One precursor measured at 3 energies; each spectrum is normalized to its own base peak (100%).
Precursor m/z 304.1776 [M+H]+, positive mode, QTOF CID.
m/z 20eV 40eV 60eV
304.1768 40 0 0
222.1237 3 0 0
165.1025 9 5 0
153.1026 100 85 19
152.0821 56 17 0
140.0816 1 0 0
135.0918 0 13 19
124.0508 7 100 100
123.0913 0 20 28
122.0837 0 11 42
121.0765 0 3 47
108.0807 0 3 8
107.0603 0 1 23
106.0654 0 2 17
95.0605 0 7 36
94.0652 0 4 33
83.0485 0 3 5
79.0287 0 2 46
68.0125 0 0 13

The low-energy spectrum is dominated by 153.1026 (C8H13N2O+), the high-energy spectrum by 124.0508 (C5H6N3O+).
formula	C15H21N5O2
smiles	CCOc1cc(NCC2CCOC2c2ccnn2C)ncn1
name	6-ethoxy-N-{[(2R,3S)-2-(1-methyl-1H-pyrazol-5-yl)oxolan-3-yl]methyl}pyrimidin-4-amine
